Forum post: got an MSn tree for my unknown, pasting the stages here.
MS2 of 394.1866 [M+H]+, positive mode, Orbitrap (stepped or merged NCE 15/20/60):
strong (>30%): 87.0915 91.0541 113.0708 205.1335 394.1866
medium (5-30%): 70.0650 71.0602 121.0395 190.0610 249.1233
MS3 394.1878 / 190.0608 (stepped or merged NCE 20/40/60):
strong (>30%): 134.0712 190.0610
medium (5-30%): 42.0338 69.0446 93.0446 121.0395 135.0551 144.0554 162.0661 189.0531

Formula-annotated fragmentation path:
C21H24N5O3+, minus C12H16N2O gives C9H8N3O2+
- Molecular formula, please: C21H23N5O3
- Structure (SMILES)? Cn1cc(NC(=O)N2CCN(C(=O)Cc3ccccc3)CC2)c(-c2ccco2)n1
